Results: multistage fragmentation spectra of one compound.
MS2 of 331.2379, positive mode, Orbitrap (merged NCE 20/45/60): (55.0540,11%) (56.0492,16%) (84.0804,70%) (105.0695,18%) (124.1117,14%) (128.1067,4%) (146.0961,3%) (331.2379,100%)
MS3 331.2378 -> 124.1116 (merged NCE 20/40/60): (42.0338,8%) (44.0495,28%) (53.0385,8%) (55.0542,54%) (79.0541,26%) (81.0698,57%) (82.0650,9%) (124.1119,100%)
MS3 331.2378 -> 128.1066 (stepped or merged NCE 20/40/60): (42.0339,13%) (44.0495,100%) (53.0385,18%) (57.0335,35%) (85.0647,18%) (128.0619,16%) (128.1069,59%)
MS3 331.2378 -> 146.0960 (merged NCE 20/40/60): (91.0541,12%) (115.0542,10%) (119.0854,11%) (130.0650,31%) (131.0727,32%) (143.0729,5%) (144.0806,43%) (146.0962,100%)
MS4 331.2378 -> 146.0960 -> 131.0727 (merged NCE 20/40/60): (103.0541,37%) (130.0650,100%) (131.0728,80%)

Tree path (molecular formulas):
C20H31N2O2+ -(C12H17NO2)-> C8H14N+
C20H31N2O2+ -(C13H17NO)-> C7H14NO+
C20H31N2O2+ -(C10H19NO2)-> C10H12N+ -(CH3)-> C9H9N+
adduct	[M+H]+
formula	C20H30N2O2
smiles	COC1CCN(C2CCN(C(=O)Cc3cccc(C)c3)CC2)CC1
